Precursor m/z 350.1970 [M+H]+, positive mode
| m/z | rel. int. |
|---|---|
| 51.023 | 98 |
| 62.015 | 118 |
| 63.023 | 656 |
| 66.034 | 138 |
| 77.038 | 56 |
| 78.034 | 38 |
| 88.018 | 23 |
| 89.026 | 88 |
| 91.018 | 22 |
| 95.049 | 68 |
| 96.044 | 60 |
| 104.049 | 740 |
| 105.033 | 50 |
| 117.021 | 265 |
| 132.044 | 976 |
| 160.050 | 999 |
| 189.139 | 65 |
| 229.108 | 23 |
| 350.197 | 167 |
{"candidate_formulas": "C20H31NS2 (-0.2 ppm), C20H23N5O (-1.5 ppm), C19H27NO5 (+2.3 ppm), C17H29F2NO2S (+2.9 ppm), C14H28ClF4N3 (-3.0 ppm); 14 CHNOPSFCl formulas within 5 ppm", "formula": "C20H23N5O", "smiles": "Cc1cccc(N2CCN(C(=O)c3ccc4c(c3)nnn4C)CC2)c1C", "instrument": "Orbitrap ID-X, MSn scans merged into one pseudo-MS2", "collision_energy": "merged NCE 20/30/40/60"}
